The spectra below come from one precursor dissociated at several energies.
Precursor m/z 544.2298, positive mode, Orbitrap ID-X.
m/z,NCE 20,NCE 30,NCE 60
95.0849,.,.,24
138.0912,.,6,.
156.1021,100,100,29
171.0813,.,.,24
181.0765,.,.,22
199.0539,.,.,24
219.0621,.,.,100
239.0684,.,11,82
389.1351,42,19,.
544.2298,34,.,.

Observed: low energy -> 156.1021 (C8H14NO2+) base peak; high energy -> 219.0621 (C13H9F2O+) base peak.
1. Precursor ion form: [M+H]+
2. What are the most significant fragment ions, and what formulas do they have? 239.0684 C13H10F3O+; 219.0621 C13H9F2O+; 156.1021 C8H14NO2+; 95.0849 C7H11+
3. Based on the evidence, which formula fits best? C28H31F6NO3
4. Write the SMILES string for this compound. CC(c1ccc2ccc(OC3CCC(C(F)(F)F)CC3)c(C(F)(F)F)c2c1)N1C2CCC1CC(C(=O)O)C2
5. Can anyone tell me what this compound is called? Autotaxin modulator 1
